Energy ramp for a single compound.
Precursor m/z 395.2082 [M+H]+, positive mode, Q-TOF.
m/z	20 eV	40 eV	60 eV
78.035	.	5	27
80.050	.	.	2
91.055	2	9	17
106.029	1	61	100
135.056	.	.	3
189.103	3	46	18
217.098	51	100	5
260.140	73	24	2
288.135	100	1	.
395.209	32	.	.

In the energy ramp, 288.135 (C15H18N3O3+) starts as the base peak and 106.029 (C6H4NO+) ends as it.
{"formula": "C22H26N4O3", "smiles": "CC(NC(=O)C1CCCN(C(=O)c2ccncc2)C1)C(=O)NCc1ccccc1"}
